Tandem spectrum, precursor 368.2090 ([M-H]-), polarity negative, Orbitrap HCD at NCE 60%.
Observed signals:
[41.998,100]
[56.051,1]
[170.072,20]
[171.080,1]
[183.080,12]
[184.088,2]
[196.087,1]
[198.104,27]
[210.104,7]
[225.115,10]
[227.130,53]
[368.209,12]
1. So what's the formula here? C20H27N5O2
2. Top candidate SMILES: CN(C(=O)N1CCC(c2nc(-c3ccccc3)n[nH]2)CC1)C1CCOCC1
